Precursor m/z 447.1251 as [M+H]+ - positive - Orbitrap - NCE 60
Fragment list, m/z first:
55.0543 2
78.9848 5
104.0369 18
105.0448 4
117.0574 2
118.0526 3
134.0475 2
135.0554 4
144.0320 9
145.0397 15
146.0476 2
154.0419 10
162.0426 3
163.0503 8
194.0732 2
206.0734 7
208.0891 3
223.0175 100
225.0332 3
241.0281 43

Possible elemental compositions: C21H23ClN4O3S (-0.3 ppm), C18H26N2O7S2 (-0.7 ppm), C19H19FN6O4S (+1.3 ppm), C14H23ClN10OS2 (-1.8 ppm); 159 CHNOPSFCl formulas within 5 ppm
Predicted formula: C21H23ClN4O3S
Connectivity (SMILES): N(CC1CCN(c2cc(Cl)ccc2C)C1)C(=O)c1nc(S(C)(=O)=O)n2ccccc12
